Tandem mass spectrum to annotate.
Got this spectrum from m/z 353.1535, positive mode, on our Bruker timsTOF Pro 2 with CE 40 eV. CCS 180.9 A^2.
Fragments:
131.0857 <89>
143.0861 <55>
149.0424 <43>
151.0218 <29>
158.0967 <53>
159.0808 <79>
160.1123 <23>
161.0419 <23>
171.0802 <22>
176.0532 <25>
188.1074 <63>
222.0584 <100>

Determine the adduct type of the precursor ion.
[M+H]+
Any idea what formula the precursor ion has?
C17H25N2O4S+
What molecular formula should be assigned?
C17H24N2O4S
Propose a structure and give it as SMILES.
Cc1cccc(C2CN(S(=O)(=O)N(C)CC3CC3)CC2C(=O)O)c1
